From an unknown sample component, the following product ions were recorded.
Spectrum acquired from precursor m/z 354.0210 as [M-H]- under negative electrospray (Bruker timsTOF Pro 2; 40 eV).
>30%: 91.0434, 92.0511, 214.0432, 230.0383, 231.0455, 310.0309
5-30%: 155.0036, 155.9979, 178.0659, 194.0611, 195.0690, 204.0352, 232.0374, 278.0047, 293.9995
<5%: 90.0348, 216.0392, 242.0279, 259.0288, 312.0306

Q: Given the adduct [M-H]-, what is the neutral mass? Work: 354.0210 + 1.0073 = 355.0283 Da.
formula_candidates=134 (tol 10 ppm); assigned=C15H14ClNO5S; error=+0.4 ppm; rdbe=9
Fragments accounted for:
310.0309 C14H13ClNO3S-, loss of carbon dioxide (CO2)
293.9995 C13H9ClNO3S-, loss of C2H4O2
278.0047 C13H9ClNO2S-, loss of C2H4O3
92.0511 C6H6N-, loss of C9H7ClO5S
91.0434 C6H5N-, loss of C9H8ClO5S
Hence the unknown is COc1cc(C)c(Cl)cc1S(=O)(=O)Nc1ccccc1C(=O)O, corresponding to C15H14ClNO5S.
